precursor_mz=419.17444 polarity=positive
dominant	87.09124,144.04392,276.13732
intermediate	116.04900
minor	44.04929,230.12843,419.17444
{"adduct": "[M+H]+", "neutral_mass": "418.1675", "candidate_formulas": "C20H26N4O4S (-0.7 ppm), C25H26ClF3 (-0.8 ppm), C12H25ClF6N6O (-2.6 ppm), C17H33ClFO6P (-3.7 ppm); 81 CHNOPSFCl formulas within 5 ppm", "formula": "C20H26N4O4S", "fragments": "276.13732 C11H22N3O3S+; 230.12843 C13H16N3O+; 116.04900 C8H6N+; 87.09124 C4H11N2+", "smiles": "COC(=O)C(CCSC)NC(=O)N1CCN(C(=O)c2c[nH]c3ccccc23)CC1", "instrument": "Orbitrap ID-X", "collision_energy": "NCE 15/20/60 merged"}
